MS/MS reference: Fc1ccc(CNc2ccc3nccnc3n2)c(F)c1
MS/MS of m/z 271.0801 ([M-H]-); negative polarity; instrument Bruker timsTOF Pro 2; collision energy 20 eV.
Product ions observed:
+++ > 30 %:
251.074 [C14H8FN4-]
++ 5–30 %:
113.022 [C6H3F2-],120.026 [C7H3FN-],224.062,271.080 [C14H9F2N4-]
